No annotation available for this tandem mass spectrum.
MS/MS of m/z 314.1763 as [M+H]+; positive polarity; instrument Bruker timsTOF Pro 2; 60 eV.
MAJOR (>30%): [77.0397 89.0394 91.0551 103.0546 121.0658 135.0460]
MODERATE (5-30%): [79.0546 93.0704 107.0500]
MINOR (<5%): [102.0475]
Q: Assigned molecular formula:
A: C19H23NO3
Q: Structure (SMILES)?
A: CC(C)Oc1ccc(CCNC(=O)c2ccc(CO)cc2)cc1
